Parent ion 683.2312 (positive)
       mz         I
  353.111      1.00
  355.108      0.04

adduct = [2M+Na]+
formula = C15H20F2N2O2S
instrument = Bruker timsTOF Pro 2
collision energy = 20 eV
ccs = 245.7
